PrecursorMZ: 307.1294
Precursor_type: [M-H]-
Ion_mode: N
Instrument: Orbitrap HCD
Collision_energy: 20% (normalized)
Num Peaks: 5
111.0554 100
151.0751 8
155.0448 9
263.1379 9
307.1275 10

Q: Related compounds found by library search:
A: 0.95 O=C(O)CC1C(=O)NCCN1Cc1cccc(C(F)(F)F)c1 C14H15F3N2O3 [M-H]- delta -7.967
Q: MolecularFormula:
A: C15H20N2O5
Q: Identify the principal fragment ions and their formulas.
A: 263.1379 C14H19N2O3-, 155.0448 C6H7N2O3-, 151.0751 C9H11O2-, 111.0554 C5H7N2O-
Q: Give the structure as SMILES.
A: COc1cc(CN2CCNC(=O)C2CC(=O)O)cc(OC)c1
